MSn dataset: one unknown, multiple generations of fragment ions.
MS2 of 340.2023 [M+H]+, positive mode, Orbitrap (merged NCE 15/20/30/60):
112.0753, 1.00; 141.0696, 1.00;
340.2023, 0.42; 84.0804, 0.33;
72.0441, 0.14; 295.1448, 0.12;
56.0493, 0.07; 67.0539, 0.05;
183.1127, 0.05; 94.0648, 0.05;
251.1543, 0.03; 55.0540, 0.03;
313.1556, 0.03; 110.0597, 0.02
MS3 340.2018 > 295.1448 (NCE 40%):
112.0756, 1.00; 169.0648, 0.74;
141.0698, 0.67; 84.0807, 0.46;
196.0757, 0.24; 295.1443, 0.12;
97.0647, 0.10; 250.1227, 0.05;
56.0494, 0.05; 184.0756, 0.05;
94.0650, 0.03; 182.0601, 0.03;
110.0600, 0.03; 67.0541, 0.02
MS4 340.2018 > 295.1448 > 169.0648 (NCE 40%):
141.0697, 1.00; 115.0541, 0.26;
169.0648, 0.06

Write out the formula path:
C20H26N3O2+ -(C2H7N)-> C18H19N2O2+ -(C6H10N2O)-> C12H9O+
formula	C20H25N3O2
smiles	CN(C)C(=O)N1CCC(C(=O)NCc2cccc3ccccc23)CC1
